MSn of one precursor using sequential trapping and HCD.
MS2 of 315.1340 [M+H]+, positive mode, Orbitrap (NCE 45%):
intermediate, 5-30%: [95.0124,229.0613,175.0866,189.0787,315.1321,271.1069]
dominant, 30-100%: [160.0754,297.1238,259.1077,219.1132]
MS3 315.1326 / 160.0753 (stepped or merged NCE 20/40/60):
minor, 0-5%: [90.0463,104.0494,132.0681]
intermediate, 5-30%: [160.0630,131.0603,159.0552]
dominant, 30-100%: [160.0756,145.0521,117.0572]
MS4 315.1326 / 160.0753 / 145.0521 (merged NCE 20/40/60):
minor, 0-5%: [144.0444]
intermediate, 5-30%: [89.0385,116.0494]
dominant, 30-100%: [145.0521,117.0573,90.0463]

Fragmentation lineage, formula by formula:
C17H19N2O4+, minus C7H9NO3 gives C10H10NO+, minus CH3 gives C9H7NO+
{"formula": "C17H18N2O4", "smiles": "c1(C(=O)Nc2ccc(OC)c(N3CCCCC3=O)c2)ccco1"}
